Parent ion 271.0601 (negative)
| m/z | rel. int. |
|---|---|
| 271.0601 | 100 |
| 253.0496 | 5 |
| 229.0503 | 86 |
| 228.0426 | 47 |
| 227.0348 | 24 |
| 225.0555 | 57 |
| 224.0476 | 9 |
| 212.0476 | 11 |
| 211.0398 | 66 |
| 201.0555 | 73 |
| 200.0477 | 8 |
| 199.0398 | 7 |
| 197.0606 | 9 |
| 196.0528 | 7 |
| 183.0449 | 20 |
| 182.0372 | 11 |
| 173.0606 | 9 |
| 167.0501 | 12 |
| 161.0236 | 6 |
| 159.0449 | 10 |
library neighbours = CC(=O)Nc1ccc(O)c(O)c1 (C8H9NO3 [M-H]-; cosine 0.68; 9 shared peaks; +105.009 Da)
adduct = [M-H]-
formula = C15H12O5
precursor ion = C15H11O5-
class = Organic oxygen compounds / Organooxygen compounds
name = Protosappanin A
smiles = O=C1COc2cc(O)ccc2-c2cc(O)c(O)cc2C1
instrument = Orbitrap ID-X, MSn scans merged into one pseudo-MS2
collision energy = NCE 20/40/45/60 merged
